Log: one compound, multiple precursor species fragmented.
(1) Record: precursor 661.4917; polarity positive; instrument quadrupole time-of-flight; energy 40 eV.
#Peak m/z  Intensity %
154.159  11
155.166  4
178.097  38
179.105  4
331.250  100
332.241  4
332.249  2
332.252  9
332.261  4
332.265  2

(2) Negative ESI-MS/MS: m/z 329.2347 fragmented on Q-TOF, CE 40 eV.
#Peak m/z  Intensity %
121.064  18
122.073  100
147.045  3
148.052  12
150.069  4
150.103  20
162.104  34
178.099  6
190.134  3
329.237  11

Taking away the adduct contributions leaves 330.2422 from 661.4917 as [2M+H]+; 330.2420 from 329.2347 as [M-H]-.
1. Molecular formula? C19H30N4O
2. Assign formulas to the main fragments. from the [2M+H]+ precursor, 331.250 C19H31N4O+; 178.097 C9H12N3O+; 154.159 C10H20N+
3. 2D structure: CCn1nc(NC(=O)N(CC2CCCCC2)C2CC2)cc1C1CC1
